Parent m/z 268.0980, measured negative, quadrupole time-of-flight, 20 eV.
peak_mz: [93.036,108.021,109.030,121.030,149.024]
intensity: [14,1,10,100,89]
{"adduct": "[M-H]-", "candidate_formulas": "C16H15NO3 (+0.3 ppm), C9H15N7OS (-2.2 ppm), C11H18F3NOS (-3.1 ppm), C11H24ClNS2 (+5.2 ppm), C10H20ClNO5 (+8.5 ppm); 23 CHNOPSFCl formulas within 10 ppm", "formula": "C16H15NO3", "precursor_ion": "C16H14NO3-", "smiles": "Cc1cccc(NC(=O)C2COc3ccccc3O2)c1"}
